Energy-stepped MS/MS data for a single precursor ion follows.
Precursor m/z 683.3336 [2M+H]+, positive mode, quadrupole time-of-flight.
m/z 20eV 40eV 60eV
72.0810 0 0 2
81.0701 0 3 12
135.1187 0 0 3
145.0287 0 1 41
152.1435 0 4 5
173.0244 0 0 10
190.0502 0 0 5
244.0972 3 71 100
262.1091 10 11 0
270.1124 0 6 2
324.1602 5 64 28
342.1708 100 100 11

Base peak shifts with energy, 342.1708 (C20H24NO4+) first, then 244.0972 (C14H14NO3+) at the top of the ramp.
Question: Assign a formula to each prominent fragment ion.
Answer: 342.1708 C20H24NO4+; 324.1602 C20H22NO3+; 262.1091 C14H16NO4+; 244.0972 C14H14NO3+; 173.0244 C10H5O3+; 145.0287 C9H5O2+; 81.0701 C6H9+
Question: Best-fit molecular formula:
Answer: C20H23NO4
Question: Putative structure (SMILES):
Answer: CC1(C)CN(C(=O)c2cc3ccccc3c(=O)o2)CC2(CCCC2)O1
